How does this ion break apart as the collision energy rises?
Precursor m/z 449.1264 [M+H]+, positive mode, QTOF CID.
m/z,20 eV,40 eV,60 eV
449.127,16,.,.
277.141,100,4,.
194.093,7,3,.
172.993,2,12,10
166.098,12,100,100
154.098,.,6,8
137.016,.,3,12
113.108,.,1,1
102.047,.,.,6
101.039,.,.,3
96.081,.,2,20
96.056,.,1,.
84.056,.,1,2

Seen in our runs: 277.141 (C12H17N6O2+) tops the low-energy scan, 166.098 (C8H12N3O+) tops the high-energy scan.
1. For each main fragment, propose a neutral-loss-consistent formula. 277.141 C12H17N6O2+, 172.993 C8H7Cl2+, 166.098 C8H12N3O+, 137.016 C8H6Cl+
2. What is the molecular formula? C20H22Cl2N6O2
3. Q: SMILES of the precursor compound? CC(c1cc(Cl)ccc1Cl)n1nccc1NC(=O)Cn1nc2n(c1=O)CCCCC2
